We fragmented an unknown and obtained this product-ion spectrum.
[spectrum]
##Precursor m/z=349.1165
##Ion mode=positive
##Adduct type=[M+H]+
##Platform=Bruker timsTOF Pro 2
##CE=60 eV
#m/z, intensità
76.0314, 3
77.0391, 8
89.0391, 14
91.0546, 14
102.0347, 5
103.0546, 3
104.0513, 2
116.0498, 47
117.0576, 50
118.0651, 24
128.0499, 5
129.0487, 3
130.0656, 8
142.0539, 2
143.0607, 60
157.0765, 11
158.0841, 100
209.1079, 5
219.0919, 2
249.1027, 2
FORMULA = C18H15F3N2O2
SMILES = Cc1nc(COc2ccccc2OCC(F)(F)F)nc2ccccc12
NAME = 4-methyl-2-{[2-(2,2,2-trifluoroethoxy)phenoxy]methyl}quinazoline
